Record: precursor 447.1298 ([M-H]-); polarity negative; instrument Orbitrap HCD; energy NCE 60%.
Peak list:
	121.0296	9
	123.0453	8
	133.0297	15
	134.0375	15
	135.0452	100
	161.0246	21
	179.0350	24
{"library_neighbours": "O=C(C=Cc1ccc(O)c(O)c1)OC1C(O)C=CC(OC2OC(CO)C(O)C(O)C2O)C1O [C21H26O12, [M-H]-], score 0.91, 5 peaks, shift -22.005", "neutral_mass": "448.1369", "formula": "C22H24O10", "diagnostic_ions": "179.0350 = caffeate", "rdbe": "11", "class": "Organic oxygen compounds > Organooxygen compounds > Carbohydrates and carbohydrate conjugates", "np_class": "Shikimates and Phenylpropanoids / Phenylpropanoids (C6-C3)", "smiles": "O=C(C=Cc1ccc(O)c(O)c1)OCc1ccccc1OC1OC(CO)C(O)C(O)C1O", "name": "populoside", "main_genus": "Populus"}
